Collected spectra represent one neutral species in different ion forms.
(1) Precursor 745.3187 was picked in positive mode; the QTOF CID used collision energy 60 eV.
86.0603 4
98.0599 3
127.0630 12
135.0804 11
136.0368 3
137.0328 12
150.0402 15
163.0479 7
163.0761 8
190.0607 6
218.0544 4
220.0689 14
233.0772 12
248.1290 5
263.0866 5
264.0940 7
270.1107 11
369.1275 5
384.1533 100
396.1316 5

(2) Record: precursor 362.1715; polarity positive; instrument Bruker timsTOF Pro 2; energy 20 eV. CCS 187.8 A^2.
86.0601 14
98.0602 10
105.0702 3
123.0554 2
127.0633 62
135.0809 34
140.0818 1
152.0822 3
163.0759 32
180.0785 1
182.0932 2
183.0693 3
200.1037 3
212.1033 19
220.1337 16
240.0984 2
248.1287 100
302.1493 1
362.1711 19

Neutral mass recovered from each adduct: 361.1647 from 745.3187 as [2M+Na]+, 361.1642 from 362.1715 as [M+H]+.
Q: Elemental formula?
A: C18H23N3O5
Q: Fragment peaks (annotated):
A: from the [2M+Na]+ precursor, 384.1533 C18H23N3NaO5+, 270.1107 C14H17NNaO3+, 220.0689 C8H11N3NaO3+, 137.0328 C4H6N2NaO2+, 135.0804 C9H11O+
Q: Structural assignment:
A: COCc1nc(C2COCCN2C(=O)COc2c(C)cccc2C)no1
